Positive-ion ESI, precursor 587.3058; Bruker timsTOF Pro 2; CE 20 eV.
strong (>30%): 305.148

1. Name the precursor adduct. [2M+Na]+
2. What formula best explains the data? C14H22N2O4
